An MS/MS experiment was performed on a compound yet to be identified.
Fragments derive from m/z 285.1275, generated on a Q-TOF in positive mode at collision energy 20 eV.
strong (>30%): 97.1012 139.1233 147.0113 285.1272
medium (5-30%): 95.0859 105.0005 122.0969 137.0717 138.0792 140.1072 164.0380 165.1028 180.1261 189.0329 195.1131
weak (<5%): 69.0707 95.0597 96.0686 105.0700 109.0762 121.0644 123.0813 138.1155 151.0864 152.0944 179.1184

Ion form [M+H]+; neutral M computed as 285.1275 - 1.0073 = 284.1202.
Of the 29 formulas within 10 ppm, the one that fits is C13H20N2O3S (+2.7 ppm, RDBE 5).
Here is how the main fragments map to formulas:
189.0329 C6H9N2O3S+, loss of C7H12
180.1261 C10H16N2O+, loss of C3H5O2S
165.1028 C9H13N2O+, loss of C4H8O2S
139.1233 C8H15N2+, loss of C5H6O3S
138.0792 C7H10N2O+, loss of C6H11O2S
137.0717 C7H9N2O+, loss of C6H12O2S
105.0005 C3H5O2S+, loss of C10H16N2O
97.1012 C7H13+, loss of C6H8N2O3S
95.0859 C7H11+, loss of C6H10N2O3S
Fragment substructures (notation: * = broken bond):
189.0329 *c1noc(CS(=O)(=O)C2CC2)n1
180.1261 *Cc1nc(C2CCCC(C)C2)no1
165.1028 *c1nc(C2CCCC(C)C2)no1
105.0005 *S(=O)(=O)C1CC1
Result: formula C13H20N2O3S, SMILES CC1CCCC(c2noc(CS(=O)(=O)C3CC3)n2)C1
